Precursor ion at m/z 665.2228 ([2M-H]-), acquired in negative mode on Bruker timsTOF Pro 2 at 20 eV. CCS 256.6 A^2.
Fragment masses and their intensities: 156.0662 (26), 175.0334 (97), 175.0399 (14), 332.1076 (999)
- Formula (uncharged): C16H19N3O3S
- Precursor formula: C32H37N6O6S2-
- Give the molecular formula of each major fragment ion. 332.1076 C16H18N3O3S-, 175.0334 C9H7N2S-
- SMILES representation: O=C(NCC1(O)CCOCC1)Nc1ncc(-c2ccccc2)s1
